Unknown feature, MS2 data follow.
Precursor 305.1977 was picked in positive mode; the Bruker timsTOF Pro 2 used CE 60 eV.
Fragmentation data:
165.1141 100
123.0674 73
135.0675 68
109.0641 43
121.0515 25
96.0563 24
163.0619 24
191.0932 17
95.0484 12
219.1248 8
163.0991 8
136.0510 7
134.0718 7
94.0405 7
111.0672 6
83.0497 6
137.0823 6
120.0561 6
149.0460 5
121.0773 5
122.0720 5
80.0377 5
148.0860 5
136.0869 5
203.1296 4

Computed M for [M+H]+: 305.1977 - 1.0073 = 304.1904
Tolerance 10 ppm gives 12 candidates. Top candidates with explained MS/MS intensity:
C16H24N4O2 +1.6 ppm, 100%
C13H25FN4O3 -2.1 ppm, 81%
C14H29N2O3P -3.8 ppm, 100%
C15H29ClN2O2 -4.4 ppm, 86%
C9H21FN10O +6.7 ppm, 85%
Tied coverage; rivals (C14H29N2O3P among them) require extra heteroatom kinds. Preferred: C16H24N4O2, +1.6 ppm, RDBE 7.
Taking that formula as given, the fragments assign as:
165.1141 C8H13N4+, loss of C8H12O2
163.0619 C7H7N4O+, loss of C9H18O
135.0675 C6H7N4+, loss of C10H18O2
123.0674 C5H7N4+, loss of C11H18O2
121.0515 C5H5N4+, loss of C11H20O2
109.0641 C7H9O+, loss of C9H16N4O
96.0563 C4H6N3+, loss of C12H19NO2
Bond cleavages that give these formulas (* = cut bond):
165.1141 *Nc1cncnc1N1CCCC1
96.0563 *Nc1cncnc1*
Output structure CC(C(=O)Nc1cncnc1N1CCCC1)C1CCOCC1, formula C16H24N4O2.
Spatial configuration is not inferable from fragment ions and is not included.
